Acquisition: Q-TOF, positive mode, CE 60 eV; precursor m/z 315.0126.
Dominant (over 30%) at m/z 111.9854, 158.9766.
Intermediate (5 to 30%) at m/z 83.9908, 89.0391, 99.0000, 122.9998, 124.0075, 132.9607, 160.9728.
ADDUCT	[M+H]+
NEUTRAL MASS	314.0047
PRECURSOR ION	C13H13Cl2N2OS+
FRAGMENTS	158.9766 C7H5Cl2+, 124.0075 C7H5Cl+, 122.9998 C7H4Cl+, 111.9854 C4H2NOS+, 83.9908 C3H2NS+
FORMULA	C13H12Cl2N2OS
SMILES	N(CC(C)c1c(Cl)cccc1Cl)C(=O)c1cscn1
